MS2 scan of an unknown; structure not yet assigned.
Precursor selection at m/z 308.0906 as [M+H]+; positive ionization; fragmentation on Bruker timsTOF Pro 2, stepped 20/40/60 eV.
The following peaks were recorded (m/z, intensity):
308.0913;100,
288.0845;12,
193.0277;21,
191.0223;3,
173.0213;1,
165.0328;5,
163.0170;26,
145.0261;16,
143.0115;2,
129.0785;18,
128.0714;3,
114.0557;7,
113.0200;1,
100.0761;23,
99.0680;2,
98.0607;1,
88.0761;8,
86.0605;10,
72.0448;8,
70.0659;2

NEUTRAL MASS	307.0832
PRECURSOR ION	C13H14F4NO3+
FRAGMENTS	193.0277 C8H5F4O+, 163.0170 C7H3F4+, 145.0261 C7H4F3+, 129.0785 C6H11NO2+, 100.0761 C5H10NO+
DIAGNOSTIC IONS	100.0761 = methylene-morpholinium
FORMULA	C13H13F4NO3
RDBE	6
GROUPS	amide; benzene ring; morpholine; trifluoromethyl; aryl fluoride
SMILES	O=C(COc1ccc(F)c(C(F)(F)F)c1)N1CCOCC1
